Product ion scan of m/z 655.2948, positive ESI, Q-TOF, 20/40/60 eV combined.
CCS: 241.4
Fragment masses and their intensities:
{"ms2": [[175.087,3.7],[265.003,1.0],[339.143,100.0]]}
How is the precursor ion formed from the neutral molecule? [2M+Na]+. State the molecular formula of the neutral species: C16H20N4O3. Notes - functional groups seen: methoxy, urea, pyridine, pyrrolidine. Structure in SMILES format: COc1cc(CNC(=O)N2CCCC2c2cc(C)no2)ccn1.
